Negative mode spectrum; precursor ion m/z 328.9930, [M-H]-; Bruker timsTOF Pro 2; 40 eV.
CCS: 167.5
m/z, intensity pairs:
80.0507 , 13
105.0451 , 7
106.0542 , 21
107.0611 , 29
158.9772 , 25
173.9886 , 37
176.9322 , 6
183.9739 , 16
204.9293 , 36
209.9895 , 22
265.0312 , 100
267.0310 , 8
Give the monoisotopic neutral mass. 329.9997
Which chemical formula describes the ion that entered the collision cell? C13H11Cl2N2O2S-
Annotate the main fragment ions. 204.9293 C7H3Cl2OS-; 158.9772 C7H5Cl2-; 107.0611 C6H7N2-; 106.0542 C6H6N2-; 80.0507 C5H6N-
m/z 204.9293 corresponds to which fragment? C7H3Cl2OS-
Single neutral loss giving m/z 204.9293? C6H8N2O
From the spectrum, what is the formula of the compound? C13H12Cl2N2O2S
What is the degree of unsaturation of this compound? 8
Functional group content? aniline nitrogen, sulfonamide, benzene ring, pyridine, aryl chloride
Output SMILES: Cc1cc(Cl)c(Cl)cc1S(=O)(=O)Nc1ncccc1C
Identity: 4,5-dichloro-2-methyl-N-(3-methylpyridin-2-yl)benzene-1-sulfonamide
